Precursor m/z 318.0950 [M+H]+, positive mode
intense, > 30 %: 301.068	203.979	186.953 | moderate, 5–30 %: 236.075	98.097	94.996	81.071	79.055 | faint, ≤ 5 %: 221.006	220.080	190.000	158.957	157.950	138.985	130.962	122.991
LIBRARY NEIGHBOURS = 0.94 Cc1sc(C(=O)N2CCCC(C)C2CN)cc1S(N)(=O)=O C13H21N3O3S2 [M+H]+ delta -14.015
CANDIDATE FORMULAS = C7H14F3N7O2S (-1.4 ppm), C12H19N3O3S2 (+3.0 ppm), C9H15ClF3N5O2 (+3.4 ppm), C12H19F4NS2 (-5.6 ppm), C14H17F2NO3S (-6.3 ppm); 58 CHNOPSFCl formulas within 10 ppm
FORMULA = C12H19N3O3S2
SMILES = Cc1sc(C(=O)N2CCCCC2CN)cc1S(N)(=O)=O
INSTRUMENT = Bruker timsTOF Pro 2
COLLISION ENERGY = 40 eV
CCS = 180.1
